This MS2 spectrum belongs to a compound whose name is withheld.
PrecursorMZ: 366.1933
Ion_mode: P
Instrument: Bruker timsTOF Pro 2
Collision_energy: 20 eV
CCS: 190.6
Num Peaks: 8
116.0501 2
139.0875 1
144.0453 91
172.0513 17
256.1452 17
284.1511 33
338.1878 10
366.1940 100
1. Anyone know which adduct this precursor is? [M+H]+
2. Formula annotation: C20H23N5O2
3. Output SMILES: c1cc(C(=O)N2CC3CN(C(=O)C4CCC4)CC3C2)ccc1-n1ccnn1
